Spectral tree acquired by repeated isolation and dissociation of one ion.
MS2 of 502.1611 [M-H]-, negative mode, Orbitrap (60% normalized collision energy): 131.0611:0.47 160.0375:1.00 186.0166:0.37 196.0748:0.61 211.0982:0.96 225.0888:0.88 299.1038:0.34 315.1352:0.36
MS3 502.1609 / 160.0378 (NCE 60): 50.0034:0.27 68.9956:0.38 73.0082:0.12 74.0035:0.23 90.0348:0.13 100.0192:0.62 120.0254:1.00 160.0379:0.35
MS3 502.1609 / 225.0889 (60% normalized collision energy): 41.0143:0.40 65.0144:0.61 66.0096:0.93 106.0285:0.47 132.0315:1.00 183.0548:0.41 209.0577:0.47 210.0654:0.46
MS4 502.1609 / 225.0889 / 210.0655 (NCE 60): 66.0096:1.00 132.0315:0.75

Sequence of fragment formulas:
C26H19F3N7O-, minus C15H10F3NO gives C11H9N6-, minus CH3 gives C10H6N6-
FORMULA	C26H20F3N7O
CLASS	Benzene and substituted derivatives / Anilides
SMILES	Cc1ccc(C(=O)Nc2cccc(C(F)(F)F)c2)cc1Nc1nc(-c2cccnc2)nc2nn(C)cc12
NAME	NVP-BHG712 isomer
